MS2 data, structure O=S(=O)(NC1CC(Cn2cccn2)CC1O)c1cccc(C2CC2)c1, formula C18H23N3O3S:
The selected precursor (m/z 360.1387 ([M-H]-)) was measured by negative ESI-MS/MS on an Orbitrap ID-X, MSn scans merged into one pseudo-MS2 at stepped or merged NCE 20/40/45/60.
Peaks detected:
mz 61.971 abund 0.16
mz 63.962 abund 0.08
mz 67.030 abund 0.06
mz 77.966 abund 0.04
mz 78.973 abund 0.20
mz 79.981 abund 0.20
mz 130.066 abund 0.03
mz 132.082 abund 0.28
mz 133.066 abund 0.03
mz 181.033 abund 0.14
mz 196.044 abund 1.00
mz 360.138 abund 0.35
